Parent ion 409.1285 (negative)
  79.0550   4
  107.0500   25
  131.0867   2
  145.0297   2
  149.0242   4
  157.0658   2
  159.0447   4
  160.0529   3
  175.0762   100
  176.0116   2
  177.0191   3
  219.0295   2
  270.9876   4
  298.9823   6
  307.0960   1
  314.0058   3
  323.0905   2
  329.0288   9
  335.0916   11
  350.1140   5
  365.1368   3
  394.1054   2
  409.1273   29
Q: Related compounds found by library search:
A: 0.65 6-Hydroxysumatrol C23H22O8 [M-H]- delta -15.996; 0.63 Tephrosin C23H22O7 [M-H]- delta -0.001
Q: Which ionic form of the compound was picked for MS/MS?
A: [M-H]-
Q: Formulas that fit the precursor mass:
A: C21H24F2O4S (-1.4 ppm), C15H27Cl2F3N2O3 (+1.7 ppm), C23H22O7 (-1.9 ppm); 99 CHNOPSFCl formulas within 5 ppm
Q: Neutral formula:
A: C23H22O7
Q: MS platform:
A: Orbitrap ID-X
Q: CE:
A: stepped or merged NCE 20/30/60
